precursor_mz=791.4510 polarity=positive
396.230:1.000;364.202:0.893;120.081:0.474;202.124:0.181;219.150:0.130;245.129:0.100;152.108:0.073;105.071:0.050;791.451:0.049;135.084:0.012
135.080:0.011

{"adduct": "[2M+H]+", "formula": "C23H29N3O3", "fragments": "396.230 C23H30N3O3+, 364.202 C22H26N3O2+, 120.081 C8H10N+", "smiles": "COCc1ccccc1CNC(=O)NCc1ccc(C(=O)N2CCCCC2)cc1", "instrument": "Bruker timsTOF Pro 2", "collision_energy": "stepped 20/40/60 eV", "ccs": "274.4"}
